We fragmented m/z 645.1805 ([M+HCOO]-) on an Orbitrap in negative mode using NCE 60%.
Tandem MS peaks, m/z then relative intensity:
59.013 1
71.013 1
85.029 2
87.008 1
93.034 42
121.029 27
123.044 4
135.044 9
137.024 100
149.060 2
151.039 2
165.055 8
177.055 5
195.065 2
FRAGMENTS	137.024 C7H5O3-; 121.029 C7H5O2-; 93.034 C6H5O-
FORMULA	C30H32O13
CLASS	Lipids and lipid-like molecules > Prenol lipids
NP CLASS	Terpenoids / Monoterpenoids / Pinane monoterpenoids
GROUPS	ester, phenol, alcohol, glycoside, benzene ring
SMILES	CC12CC3(O)OC(O1)C1(COC(=O)c4ccc(O)cc4)C3CC21OC1OC(COC(=O)c2ccccc2)C(O)C(O)C1O
NAME	Benzoyloxypaeoniflorin
MAIN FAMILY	Paeoniaceae
